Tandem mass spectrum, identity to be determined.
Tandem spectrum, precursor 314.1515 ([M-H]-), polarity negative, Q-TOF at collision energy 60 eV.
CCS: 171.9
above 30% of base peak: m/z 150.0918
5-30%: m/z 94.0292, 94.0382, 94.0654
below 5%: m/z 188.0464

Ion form [M-H]-; neutral M computed as 314.1515 + 1.0073 = 315.1588.
Only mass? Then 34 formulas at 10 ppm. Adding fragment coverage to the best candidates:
C10H21N9OS -0.6 ppm, 96%
C17H21N3O3 +1.5 ppm, 100%
C14H22FN3O4 -2.1 ppm, 97%
C15H26NO4P -3.7 ppm, 96%
C14H25N3O3S -9.2 ppm, 97%
Since C17H21N3O3 explains more fragment intensity than any rival, it was chosen (+1.5 ppm, RDBE 9).
With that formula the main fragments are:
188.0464 C9H6N3O2-, loss of C8H14O
150.0918 C9H12NO-, loss of C8H8N2O2
94.0654 C6H8N-, loss of C11H12N2O3
94.0292 C5H4NO-, loss of C12H16N2O2
Pieces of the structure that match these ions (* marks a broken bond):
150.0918 *c1noc2c1CC(C)(C)CC2
94.0292 *c1cc(*)[nH]c(=O)c1
Formula C17H21N3O3 - structure Cc1cc(CNC(=O)c2noc3c2CC(C)(C)CC3)cc(=O)[nH]1.
